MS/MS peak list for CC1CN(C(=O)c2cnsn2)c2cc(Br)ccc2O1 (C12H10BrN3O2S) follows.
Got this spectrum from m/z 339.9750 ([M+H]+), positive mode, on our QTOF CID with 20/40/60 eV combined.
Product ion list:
mass: 85.9693 112.9808 148.0760 197.9563 232.0181 261.0573 339.9763
abundance: 23.3 100.0 18.9 16.3 20.6 78.8 23.2
ann: - [C3HN2OS+] [C9H10NO+] [C7H5BrNO+] [C10H6N3O2S+] [C12H11N3O2S+] [C12H11BrN3O2S+]
